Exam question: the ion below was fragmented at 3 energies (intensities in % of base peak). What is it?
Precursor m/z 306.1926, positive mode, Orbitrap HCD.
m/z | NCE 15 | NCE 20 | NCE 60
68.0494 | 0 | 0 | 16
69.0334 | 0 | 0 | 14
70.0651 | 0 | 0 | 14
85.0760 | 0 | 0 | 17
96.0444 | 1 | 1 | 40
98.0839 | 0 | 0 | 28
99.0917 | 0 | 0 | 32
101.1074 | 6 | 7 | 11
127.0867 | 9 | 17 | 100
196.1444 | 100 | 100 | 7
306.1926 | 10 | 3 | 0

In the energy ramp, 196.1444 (C10H18N3O+) starts as the base peak and 127.0867 (C6H11N2O+) ends as it.
Question: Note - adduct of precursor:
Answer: [M+H]+
Question: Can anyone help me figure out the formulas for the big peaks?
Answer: 196.1444 C10H18N3O+, 127.0867 C6H11N2O+, 101.1074 C5H13N2+, 99.0917 C5H11N2+, 98.0839 C5H10N2+, 96.0444 C5H6NO+, 85.0760 C4H9N2+, 70.0651 C4H8N+
Question: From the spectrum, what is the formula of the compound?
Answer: C15H23N5O2
Question: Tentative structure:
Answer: N1(C(=O)N2CCN(C)CC2)CCC(Oc2ccc(C)nn2)C1
